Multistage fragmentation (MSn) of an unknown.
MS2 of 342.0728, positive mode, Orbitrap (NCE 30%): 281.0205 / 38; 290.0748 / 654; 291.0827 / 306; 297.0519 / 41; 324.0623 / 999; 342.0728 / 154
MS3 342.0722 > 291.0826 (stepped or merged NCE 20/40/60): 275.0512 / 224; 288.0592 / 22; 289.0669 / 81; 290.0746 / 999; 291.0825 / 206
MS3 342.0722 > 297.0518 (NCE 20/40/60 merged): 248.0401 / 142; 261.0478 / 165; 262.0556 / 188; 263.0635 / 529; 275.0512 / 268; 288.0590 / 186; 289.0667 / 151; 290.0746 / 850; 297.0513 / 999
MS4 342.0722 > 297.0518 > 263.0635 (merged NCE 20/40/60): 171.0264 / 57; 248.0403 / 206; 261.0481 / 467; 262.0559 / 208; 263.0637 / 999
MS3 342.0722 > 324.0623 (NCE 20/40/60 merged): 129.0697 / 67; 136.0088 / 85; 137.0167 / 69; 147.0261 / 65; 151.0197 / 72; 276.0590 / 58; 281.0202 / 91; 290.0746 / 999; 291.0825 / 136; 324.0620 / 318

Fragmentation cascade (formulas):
C17H16N3OS2+ -(CH3NO)-> C16H13N2S2+ -(H2S)-> C16H11N2S+
C17H16N3OS2+ -(H2O)-> C17H14N3S2+
Adduct: [M+H]+
Formula: C17H15N3OS2
Smiles: CC(O)(CNc1nc2cnccc2s1)c1cc2ccccc2s1
Name: 2-(1-benzothiophen-2-yl)-1-({[1,3]thiazolo[4,5-c]pyridin-2-yl}amino)propan-2-ol
